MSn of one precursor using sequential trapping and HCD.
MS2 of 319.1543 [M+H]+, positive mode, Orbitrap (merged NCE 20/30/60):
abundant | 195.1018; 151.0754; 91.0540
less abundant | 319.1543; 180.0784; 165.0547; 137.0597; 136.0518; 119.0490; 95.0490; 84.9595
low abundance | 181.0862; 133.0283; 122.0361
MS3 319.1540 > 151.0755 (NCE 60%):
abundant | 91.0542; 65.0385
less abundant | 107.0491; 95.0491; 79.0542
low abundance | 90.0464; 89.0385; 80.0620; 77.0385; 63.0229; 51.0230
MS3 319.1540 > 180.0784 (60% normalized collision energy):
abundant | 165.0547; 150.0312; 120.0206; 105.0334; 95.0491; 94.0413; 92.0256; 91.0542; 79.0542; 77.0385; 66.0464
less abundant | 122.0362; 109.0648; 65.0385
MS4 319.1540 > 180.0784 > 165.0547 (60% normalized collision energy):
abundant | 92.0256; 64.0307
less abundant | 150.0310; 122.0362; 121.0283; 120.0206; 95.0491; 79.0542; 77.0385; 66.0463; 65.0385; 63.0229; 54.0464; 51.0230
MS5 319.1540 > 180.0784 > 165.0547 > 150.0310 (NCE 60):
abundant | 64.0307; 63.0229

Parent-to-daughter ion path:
C18H23O5+ -(C9H12O3)-> C9H11O2+
C18H23O5+ -(C8H11O2)-> C10H12O3+ -(CH3)-> C9H9O3+ -(CH3)-> C8H6O3+
{"formula": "C18H22O5", "smiles": "COc1ccc(CCc2cc(OC)c(OC)c(OC)c2)cc1O", "name": "Erianin"}
